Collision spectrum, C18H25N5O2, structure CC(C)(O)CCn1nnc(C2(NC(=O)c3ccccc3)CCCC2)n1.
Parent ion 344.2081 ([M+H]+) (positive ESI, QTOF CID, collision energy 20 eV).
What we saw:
79.0544 (9), 81.0702 (40), 93.0701 (3), 105.0343 (10), 107.0864 (3), 109.0768 (3), 122.0604 (12), 137.0829 (21), 139.0874 (6), 205.1455 (71), 223.1561 (100), 258.1352 (17), 326.1978 (43), 344.2090 (23)
